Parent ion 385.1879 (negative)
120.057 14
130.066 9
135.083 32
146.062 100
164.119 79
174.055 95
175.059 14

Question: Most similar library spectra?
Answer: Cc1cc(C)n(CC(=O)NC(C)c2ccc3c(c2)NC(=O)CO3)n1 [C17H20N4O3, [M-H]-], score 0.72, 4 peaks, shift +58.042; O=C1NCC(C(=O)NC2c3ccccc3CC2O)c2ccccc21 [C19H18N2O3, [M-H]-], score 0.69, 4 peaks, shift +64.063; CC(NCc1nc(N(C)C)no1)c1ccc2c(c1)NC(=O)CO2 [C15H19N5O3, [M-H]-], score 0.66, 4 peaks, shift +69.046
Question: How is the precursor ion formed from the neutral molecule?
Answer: [M+HCOO]-
Question: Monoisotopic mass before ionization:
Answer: 340.1899
Question: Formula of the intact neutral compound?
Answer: C19H24N4O2
Question: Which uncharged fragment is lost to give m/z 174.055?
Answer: C10H17N3O2
Question: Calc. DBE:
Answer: 10
Question: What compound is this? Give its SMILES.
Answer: CCN(CC)c1ccc(NC(=O)NC2c3ccccc3CC2O)cn1
Question: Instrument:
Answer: Bruker timsTOF Pro 2
Question: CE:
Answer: 40 eV
Question: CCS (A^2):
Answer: 202.9
